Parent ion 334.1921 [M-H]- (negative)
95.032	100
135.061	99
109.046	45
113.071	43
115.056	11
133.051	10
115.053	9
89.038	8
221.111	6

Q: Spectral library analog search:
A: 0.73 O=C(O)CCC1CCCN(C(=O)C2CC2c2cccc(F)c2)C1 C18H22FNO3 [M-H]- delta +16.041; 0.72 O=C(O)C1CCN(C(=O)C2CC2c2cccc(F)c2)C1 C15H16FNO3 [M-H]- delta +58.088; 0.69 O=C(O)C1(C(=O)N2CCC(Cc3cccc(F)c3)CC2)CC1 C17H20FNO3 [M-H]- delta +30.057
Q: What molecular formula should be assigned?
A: C18H26FN3O2
Q: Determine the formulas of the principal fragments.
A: 135.061 C9H8F-, 113.071 C5H9N2O-, 109.046 C7H6F-, 95.032 C6H4F-, 89.038 C7H5-
Q: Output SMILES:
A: CC(C)NC(=O)N1CCCC1C(=O)NCCCc1cccc(F)c1
Q: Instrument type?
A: Bruker timsTOF Pro 2
Q: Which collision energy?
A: 60 eV
Q: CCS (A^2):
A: 185.3
